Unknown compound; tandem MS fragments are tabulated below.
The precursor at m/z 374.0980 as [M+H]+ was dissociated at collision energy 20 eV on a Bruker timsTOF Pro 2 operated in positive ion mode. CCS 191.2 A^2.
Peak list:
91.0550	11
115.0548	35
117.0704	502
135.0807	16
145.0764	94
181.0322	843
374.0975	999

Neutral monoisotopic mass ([M+H]+): 374.0980 - 1.0073 = 373.0907 Da
Of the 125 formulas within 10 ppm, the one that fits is C18H16FN3O3S (+2.9 ppm, RDBE 12).
MS2 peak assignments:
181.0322 C9H9O2S+, loss of C9H8FN3O
117.0704 C9H9+, loss of C9H8FN3O3S
Answer: N-[5-(5-fluoro-2-methylphenyl)-1,3,4-oxadiazol-2-yl]-2,3-dihydro-1H-indene-5-sulfonamide; C18H16FN3O3S; Cc1ccc(F)cc1-c1nnc(NS(=O)(=O)c2ccc3c(c2)CCC3)o1
